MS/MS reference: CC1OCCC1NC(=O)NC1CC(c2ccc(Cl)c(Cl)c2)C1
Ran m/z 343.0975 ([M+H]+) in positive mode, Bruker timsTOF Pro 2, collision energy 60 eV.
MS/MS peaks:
72.081 | 5
84.081 | 42
85.065 | 4
102.092 | 5
123.000 | 2
127.055 | 22
128.063 | 46
129.070 | 100
149.016 | 2
158.977 | 30
163.031 | 5
164.040 | 14
Ion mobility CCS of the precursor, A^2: 187.8
